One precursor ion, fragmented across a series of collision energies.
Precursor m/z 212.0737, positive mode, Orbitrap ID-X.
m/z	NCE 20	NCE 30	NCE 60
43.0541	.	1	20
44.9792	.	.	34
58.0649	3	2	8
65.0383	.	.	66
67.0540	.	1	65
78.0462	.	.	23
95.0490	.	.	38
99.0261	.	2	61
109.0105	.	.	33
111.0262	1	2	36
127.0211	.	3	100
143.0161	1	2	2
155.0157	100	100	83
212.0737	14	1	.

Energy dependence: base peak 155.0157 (C7H7O2S+) at low CE -> 127.0211 (C6H7OS+) at high CE.
Question: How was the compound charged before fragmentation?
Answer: [M+H]+
Question: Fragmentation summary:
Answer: 155.0157 C7H7O2S+; 127.0211 C6H7OS+; 111.0262 C6H7S+; 109.0105 C6H5S+; 99.0261 C5H7S+; 67.0540 C5H7+; 65.0383 C5H5+; 43.0541 C3H7+
Question: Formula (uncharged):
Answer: C10H13NO2S
Question: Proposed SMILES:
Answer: CC(C)N1Cc2cc(C(=O)O)sc2C1
